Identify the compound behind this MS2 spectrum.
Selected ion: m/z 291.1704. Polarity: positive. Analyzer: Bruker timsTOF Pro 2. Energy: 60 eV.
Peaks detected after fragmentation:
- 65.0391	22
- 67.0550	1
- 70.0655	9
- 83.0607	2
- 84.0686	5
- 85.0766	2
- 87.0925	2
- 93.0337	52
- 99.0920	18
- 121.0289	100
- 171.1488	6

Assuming [M+H]+, what neutral mass results? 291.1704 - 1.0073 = 290.1631 Da.
Formula: C16H22N2O3, +0.3 ppm, RDBE 7 (one of 15 candidates at 10 ppm).
Identify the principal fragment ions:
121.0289 C7H5O2+, loss of C9H18N2O
99.0920 C5H11N2+, loss of C11H12O3
93.0337 C6H5O+, loss of C10H18N2O2
70.0655 C4H8N+, loss of C12H15NO3
65.0391 C5H5+, loss of C11H18N2O3
With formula C16H22N2O3, the structure that explains the spectrum is O1CCC(CN2CCN(C(=O)c3ccccc3O)CC2)C1.
